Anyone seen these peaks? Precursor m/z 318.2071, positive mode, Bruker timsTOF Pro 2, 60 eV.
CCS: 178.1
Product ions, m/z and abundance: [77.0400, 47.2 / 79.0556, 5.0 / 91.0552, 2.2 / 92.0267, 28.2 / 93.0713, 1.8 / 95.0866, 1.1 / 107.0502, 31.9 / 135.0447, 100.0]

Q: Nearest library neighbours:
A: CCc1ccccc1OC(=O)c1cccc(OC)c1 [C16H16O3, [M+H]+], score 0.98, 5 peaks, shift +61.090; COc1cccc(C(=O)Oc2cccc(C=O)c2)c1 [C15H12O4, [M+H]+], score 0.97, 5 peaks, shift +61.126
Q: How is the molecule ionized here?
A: [M+H]+
Q: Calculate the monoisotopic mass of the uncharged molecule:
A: 317.1991
Q: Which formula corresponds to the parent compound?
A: C19H27NO3
Q: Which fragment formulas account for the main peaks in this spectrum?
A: 135.0447 C8H7O2+; 107.0502 C7H7O+; 92.0267 C6H4O+; 79.0556 C6H7+; 77.0400 C6H5+
Q: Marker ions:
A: 135.0447 = methylenedioxybenzyl or methoxybenzoyl; 77.0400 = phenyl
Q: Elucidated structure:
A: C(=O)(c1ccc(OC)cc1)N1CCCC1C1CC(C)CCC1O
Q: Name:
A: 2-[1-(4-methoxybenzoyl)pyrrolidin-2-yl]-4-methylcyclohexan-1-ol
